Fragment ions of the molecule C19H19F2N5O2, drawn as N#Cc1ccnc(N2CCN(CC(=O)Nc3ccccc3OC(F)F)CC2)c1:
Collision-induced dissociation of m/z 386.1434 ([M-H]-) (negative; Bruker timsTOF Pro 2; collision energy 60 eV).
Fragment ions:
90.0352 | 52; 107.0377 | 148; 108.0453 | 999; 118.0303 | 424
Ion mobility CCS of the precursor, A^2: 195.0
